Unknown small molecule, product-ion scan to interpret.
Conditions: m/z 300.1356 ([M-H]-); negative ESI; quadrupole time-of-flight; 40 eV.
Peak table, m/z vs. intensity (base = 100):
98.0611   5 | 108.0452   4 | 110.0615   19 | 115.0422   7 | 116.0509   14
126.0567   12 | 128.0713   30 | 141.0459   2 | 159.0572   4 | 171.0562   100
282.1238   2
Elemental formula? C16H19N3O3. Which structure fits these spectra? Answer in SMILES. NC(=O)C1(CNC(=O)c2ccc3cc[nH]c3c2)CCOCC1. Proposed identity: N-[(4-carbamoyloxan-4-yl)methyl]-1H-indole-6-carboxamide.
